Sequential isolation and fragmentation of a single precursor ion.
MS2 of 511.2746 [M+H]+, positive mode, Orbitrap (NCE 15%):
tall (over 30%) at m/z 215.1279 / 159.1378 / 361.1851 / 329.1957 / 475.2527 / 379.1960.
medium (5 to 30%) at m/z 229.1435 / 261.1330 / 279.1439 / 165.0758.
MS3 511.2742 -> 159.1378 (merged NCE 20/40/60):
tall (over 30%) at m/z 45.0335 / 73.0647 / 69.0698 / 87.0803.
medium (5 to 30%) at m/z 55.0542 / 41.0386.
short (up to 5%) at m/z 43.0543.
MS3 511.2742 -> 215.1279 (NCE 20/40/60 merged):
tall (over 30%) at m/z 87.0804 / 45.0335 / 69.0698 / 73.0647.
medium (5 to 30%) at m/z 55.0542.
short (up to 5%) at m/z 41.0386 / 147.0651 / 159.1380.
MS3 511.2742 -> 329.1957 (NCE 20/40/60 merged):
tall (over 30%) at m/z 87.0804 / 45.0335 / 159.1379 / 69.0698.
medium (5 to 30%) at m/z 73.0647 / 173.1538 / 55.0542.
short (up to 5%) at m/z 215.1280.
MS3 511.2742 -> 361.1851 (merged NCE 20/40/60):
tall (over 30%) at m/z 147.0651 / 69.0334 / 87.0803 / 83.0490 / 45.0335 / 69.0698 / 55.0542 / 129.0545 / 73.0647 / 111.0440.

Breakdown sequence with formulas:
C23H43O12+ -(C14H24O10)-> C9H19O2+
C23H43O12+ -(C12H24O8)-> C11H19O4+
C23H43O12+ -(C6H14O6)-> C17H29O6+
C23H43O12+ -(C6H14O4)-> C17H29O8+
1. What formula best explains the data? C23H42O12
2. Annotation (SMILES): CCC(C)C(O)C(=O)OC(C(=O)OC(C(=O)OCC(O)C(O)C(O)C(O)CO)C(C)CC)C(C)C
